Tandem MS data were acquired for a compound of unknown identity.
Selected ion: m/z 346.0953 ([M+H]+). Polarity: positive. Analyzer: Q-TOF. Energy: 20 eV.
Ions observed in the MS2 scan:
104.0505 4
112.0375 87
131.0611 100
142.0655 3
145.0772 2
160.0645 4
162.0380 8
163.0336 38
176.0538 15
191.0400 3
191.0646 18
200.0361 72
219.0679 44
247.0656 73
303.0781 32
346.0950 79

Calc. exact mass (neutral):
345.0871
What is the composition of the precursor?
C13H15F3N5OS+
MS2 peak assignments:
247.0656 C11H11N4OS+; 162.0380 C6H9FNOS+; 160.0645 C4H10N5S+; 112.0375 C3H5F3N+
m/z 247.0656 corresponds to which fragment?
C11H11N4OS+
Loss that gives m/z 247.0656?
C2H4F3N
What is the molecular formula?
C13H14F3N5OS
Anyone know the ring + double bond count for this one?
8
Functional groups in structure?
amide, thioether, benzene ring, trifluoromethyl
Canonical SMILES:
CC(SCc1nnnn1-c1ccccc1)C(=O)NCC(F)(F)F
Q: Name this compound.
2-{[(1-phenyl-1H-1,2,3,4-tetrazol-5-yl)methyl]sulfanyl}-N-(2,2,2-trifluoroethyl)propanamide
